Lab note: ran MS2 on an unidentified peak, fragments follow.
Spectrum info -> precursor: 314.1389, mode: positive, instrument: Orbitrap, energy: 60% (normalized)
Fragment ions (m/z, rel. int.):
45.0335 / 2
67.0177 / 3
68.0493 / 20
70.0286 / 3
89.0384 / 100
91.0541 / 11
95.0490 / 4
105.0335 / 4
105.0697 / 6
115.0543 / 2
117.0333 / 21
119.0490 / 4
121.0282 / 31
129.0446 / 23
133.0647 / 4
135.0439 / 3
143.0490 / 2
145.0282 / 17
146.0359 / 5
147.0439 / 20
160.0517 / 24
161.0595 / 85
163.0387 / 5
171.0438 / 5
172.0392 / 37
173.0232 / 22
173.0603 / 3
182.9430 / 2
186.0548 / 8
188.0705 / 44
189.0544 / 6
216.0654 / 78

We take [M+H]+, so the intact neutral weighs 314.1389 - 1.0073 = 313.1316 Da.
Considering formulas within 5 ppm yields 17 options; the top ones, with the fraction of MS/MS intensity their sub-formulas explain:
C18H19NO4 +0.7 ppm, 95%
C11H19N7O2S -1.5 ppm, 86%
C13H20ClN5O2 +3.4 ppm, 75%
The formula C18H19NO4 best accounts for the observed fragments, at +0.7 ppm and RDBE 10.
MS2 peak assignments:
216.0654 C12H10NO3+, loss of C6H10O
188.0705 C11H10NO2+, loss of C7H10O2
173.0232 C10H5O3+, loss of C8H15NO
172.0392 C10H6NO2+, loss of C8H14O2
147.0439 C9H7O2+, loss of C9H13NO2
121.0282 C7H5O2+, loss of C11H15NO2
117.0333 C8H5O+, loss of C10H15NO3
Pieces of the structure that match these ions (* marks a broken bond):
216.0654 *CCN(*)C(=O)c1cc(=O)c2ccccc2o1
173.0232 *C(=O)c1cc(=O)c2ccccc2o1
147.0439 *c1cc(=O)c2ccccc2o1
The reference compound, O=C(c1cc(=O)c2ccccc2o1)N1CCOC12CCCCC2, has the formula C18H19NO4.
